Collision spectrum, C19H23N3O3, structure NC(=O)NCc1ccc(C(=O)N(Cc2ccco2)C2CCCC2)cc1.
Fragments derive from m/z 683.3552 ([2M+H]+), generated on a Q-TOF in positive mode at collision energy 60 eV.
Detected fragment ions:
intense (> 30 %) at m/z 177.0658 81.0341.
moderate (5–30 %) at m/z 132.0431 119.0512.
faint (≤ 5 %) at m/z 160.0412.
